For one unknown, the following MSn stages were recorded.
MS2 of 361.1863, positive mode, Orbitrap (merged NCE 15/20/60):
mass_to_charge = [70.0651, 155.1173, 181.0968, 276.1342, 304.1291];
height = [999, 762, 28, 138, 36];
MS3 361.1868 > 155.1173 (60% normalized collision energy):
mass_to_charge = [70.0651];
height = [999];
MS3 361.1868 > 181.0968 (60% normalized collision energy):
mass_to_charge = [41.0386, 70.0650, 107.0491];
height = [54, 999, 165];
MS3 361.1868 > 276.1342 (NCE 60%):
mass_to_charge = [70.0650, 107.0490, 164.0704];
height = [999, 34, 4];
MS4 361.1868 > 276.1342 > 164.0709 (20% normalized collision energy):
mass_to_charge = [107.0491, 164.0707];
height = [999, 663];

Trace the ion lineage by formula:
C18H25N4O4+ -(C10H10N2O3)-> C8H15N2O+
C18H25N4O4+ -(C9H12N2O2)-> C9H13N2O2+
C18H25N4O4+ -(C4H7NO)-> C14H18N3O3+ -(C5H8N2O)-> C9H10NO2+
{"adduct": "[M+H]+", "formula": "C18H24N4O4", "smiles": "NC(=O)COc1cccc(CNC(=O)N2CCCC2C(=O)NC2CC2)c1"}
